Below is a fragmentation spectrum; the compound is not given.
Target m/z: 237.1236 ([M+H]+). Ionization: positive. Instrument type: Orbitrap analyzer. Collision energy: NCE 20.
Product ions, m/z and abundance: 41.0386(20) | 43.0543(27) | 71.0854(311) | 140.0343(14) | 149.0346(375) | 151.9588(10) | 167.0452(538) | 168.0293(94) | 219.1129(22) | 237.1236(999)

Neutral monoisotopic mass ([M+H]+): 237.1236 - 1.0073 = 236.1163 Da
For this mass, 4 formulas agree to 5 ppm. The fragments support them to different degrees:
C12H16N2O3 +1.0 ppm, 93%
C10H18F2N2S +1.9 ppm, 65%
C9H17FN2O4 -3.9 ppm, 25%
C7H17ClN6O +4.6 ppm, 25%
Alternative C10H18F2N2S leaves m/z 149.0346 unexplained; C12H16N2O3 annotates it as C7H5N2O2+.
Fragments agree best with C12H16N2O3, which has 6 rings plus double bonds and a +1.0 ppm error.
Annotated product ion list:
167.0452 C7H7N2O3+, loss of C5H10
149.0346 C7H5N2O2+, loss of C5H12O
71.0854 C5H11+, loss of C7H6N2O3
Product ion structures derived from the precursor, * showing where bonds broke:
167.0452 *NC(=O)c1ccc(C(=O)O)cn1
149.0346 *NC(=O)c1ccc(C(*)=O)cn1
71.0854 *CC(C)(C)C
This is 6-[(2,2-dimethylpropyl)carbamoyl]pyridine-3-carboxylic acid (C12H16N2O3): CC(C)(C)CNC(=O)c1ccc(C(=O)O)cn1
